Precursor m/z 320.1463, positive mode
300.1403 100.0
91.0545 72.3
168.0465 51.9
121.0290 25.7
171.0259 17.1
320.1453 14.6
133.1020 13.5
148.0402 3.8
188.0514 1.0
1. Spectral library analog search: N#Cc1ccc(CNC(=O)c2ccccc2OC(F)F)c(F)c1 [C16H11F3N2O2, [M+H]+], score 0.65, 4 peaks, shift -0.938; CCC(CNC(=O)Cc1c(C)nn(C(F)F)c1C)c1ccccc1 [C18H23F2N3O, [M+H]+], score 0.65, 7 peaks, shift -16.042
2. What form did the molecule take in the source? [M+H]+
3. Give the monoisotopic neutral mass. 319.1384
4. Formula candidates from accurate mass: C11H19F2N7S (-0.1 ppm), C18H19F2NO2 (+2.0 ppm), C11H24F3N3S2 (+8.3 ppm), C13H17F4N5 (-9.4 ppm); 39 CHNOPSFCl formulas within 10 ppm
5. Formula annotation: C18H19F2NO2
6. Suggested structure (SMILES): CCC(CNC(=O)c1ccccc1OC(F)F)c1ccccc1
7. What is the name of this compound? 2-(difluoromethoxy)-N-(2-phenylbutyl)benzamide
8. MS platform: Bruker timsTOF Pro 2
9. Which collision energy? 20 eV
10. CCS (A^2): 170.0
